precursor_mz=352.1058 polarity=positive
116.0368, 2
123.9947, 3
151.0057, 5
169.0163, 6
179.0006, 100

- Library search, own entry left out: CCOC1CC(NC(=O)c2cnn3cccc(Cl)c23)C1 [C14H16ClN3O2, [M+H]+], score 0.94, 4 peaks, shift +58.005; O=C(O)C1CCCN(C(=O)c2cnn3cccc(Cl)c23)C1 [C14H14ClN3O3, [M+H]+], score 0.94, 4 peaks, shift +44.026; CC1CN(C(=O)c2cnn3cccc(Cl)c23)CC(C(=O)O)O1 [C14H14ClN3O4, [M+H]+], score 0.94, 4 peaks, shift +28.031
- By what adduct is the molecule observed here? [M+H]+
- Which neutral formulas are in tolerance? C16H18ClN3O4 (-0.2 ppm), C11H15F2N5O6 (-1.5 ppm), C12H16F3N5O2S (+2.4 ppm), C9H15ClFN9O3 (+4.2 ppm), C7H17ClF3N9S (+4.8 ppm); 45 CHNOPSFCl formulas within 5 ppm
- Give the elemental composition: C16H18ClN3O4
- Interpreted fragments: 179.0006 C8H4ClN2O+, 151.0057 C7H4ClN2+
- Functional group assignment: carboxylic acid, amide, pyridine, pyrazole, aryl chloride
- Write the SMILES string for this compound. O=C(O)CCN(CC1CCCO1)C(=O)c1cnn2cccc(Cl)c12
- Any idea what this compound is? 3-(1-{4-chloropyrazolo[1,5-a]pyridin-3-yl}-N-[(oxolan-2-yl)methyl]formamido)propanoic acid
- Instrument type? Orbitrap ID-X
- Energy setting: NCE 60%
